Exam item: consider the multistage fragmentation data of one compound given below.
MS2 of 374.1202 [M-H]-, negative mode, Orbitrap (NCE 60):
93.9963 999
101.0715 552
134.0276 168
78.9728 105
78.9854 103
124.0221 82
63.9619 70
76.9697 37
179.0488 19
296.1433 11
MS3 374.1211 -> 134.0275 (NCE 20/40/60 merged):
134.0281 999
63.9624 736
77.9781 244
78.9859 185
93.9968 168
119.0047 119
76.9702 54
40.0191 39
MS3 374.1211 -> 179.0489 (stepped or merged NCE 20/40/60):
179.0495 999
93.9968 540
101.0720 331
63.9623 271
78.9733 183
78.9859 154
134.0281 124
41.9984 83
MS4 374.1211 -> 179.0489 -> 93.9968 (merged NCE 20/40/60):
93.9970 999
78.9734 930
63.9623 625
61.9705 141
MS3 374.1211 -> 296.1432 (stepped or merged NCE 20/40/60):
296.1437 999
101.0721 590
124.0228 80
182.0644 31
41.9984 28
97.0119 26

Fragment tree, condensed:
C15H24N3O4S2- -(C11H16N2O2S)-> C4H8NO2S-
C15H24N3O4S2- -(C10H13NOS)-> C5H11N2O3S- -(C4H7NO)-> CH4NO2S-
C15H24N3O4S2- -(CH2O2S)-> C14H22N3O2S-
Question: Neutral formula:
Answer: C15H25N3O4S2
Question: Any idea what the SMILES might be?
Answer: CC(C)(NS(C)(=O)=O)C(=O)NCC(c1cccs1)N1CCOCC1
